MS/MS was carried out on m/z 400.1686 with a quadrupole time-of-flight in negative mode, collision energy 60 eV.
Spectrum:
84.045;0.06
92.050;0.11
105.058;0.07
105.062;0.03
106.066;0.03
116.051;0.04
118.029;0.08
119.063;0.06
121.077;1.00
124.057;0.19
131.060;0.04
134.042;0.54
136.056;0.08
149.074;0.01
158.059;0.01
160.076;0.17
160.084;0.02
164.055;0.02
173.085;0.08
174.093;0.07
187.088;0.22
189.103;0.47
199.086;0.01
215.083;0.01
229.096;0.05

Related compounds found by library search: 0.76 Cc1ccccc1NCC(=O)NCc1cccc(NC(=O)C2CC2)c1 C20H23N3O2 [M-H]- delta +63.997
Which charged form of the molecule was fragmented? [M+HCOO]-
Neutral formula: C20H22FN3O2
Note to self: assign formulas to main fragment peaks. 189.103 C11H13N2O-, 187.088 C11H11N2O-, 134.042 C8H5FN-, 124.057 C7H7FN-, 121.077 C7H9N2-
Report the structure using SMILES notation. Cc1cc(F)ccc1NCC(=O)NCc1cccc(NC(=O)C2CC2)c1
Compound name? N-[3-({2-[(4-fluoro-2-methylphenyl)amino]acetamido}methyl)phenyl]cyclopropanecarboxamide
